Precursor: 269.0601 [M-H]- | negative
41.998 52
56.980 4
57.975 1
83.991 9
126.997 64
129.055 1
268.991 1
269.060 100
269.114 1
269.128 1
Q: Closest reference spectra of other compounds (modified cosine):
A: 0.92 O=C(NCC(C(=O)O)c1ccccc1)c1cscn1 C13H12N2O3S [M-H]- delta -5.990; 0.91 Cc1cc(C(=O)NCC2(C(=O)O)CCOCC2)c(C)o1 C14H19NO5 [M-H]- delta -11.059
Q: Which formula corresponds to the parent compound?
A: C11H14N2O4S
Q: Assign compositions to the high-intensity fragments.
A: 126.997 C4H3N2OS-; 83.991 C3H2NS-; 41.998 CNO-
Q: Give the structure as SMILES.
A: O=C(NCC1(C(=O)O)CCOCC1)c1cscn1
Q: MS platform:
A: Orbitrap ID-X
Q: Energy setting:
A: stepped or merged NCE 20/30/60
